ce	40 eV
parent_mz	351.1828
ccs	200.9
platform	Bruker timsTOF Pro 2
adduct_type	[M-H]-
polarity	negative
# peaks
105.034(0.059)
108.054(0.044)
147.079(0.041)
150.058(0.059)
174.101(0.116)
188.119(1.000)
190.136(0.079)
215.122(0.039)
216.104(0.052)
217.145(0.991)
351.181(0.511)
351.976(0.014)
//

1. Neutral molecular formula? C20H24N4O2
2. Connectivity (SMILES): O=C(c1ccoc1C1CC1)N1CC(c2nc(C3CC3)n[nH]2)C(C2CC2)C1
